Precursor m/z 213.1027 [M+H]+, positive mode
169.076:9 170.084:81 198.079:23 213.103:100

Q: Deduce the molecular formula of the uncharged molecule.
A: C13H12N2O
Q: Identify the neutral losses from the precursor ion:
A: CH3 (a methyl radical) to 198.079
Q: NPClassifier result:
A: Alkaloids; Tryptophan alkaloids; Carboline alkaloids
Q: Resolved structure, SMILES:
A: COc1ccc2c(c1)[nH]c1c(C)nccc12
Q: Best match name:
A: Harmine
Q: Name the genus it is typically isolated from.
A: Peganum
Q: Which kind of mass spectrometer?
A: Orbitrap ID-X
Q: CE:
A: merged NCE 20/60
